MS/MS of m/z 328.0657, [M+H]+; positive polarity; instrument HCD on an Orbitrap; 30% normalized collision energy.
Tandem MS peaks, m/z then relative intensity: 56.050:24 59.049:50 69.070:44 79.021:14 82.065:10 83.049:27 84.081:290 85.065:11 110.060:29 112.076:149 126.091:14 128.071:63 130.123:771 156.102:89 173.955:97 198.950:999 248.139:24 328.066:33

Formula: C13H18BrN3O2
Smiles: CCOCC1CCN(C(=O)Nc2ccncc2Br)C1
